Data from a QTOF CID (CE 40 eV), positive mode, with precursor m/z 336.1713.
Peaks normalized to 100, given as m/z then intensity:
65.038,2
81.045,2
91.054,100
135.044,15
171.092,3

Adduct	[M+H]+
Formula	C20H21N3O2
Precursor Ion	C20H22N3O2+
Fragments	171.092 C11H11N2+, 135.044 C8H7O2+, 91.054 C7H7+
Smiles	COc1ccc(C(=O)N(C)Cc2cnn(Cc3ccccc3)c2)cc1
Name	N-[(1-benzyl-1H-pyrazol-4-yl)methyl]-4-methoxy-N-methylbenzamide
